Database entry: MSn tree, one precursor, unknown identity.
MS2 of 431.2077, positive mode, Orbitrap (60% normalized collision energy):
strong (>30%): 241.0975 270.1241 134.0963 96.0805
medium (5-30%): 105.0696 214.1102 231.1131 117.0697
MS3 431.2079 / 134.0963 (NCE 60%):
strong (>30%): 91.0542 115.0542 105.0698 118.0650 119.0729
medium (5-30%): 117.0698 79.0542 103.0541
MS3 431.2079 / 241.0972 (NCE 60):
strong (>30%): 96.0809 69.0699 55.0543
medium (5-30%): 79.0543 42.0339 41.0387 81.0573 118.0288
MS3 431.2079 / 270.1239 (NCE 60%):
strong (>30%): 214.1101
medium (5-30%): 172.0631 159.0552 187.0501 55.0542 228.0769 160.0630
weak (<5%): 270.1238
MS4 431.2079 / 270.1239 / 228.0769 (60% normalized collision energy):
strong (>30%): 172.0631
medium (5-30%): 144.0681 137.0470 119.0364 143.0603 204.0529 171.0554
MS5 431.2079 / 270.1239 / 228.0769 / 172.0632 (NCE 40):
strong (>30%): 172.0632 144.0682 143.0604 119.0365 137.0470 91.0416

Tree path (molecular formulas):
C25H27N4O3+, minus C16H15N3O3 gives C9H12N+
C25H27N4O3+, minus C11H14N2O gives C14H13N2O2+
C25H27N4O3+, minus C10H11NO gives C15H16N3O2+, minus C3H6 gives C12H10N3O2+, minus C2H2NO gives C10H8N2O+
Adduct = [M+H]+
Formula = C25H26N4O3
Smiles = O=C(NCC(=O)N1CCc2ccccc2C1)c1ccc2c(=O)n3c(nc2c1)CCCCC3
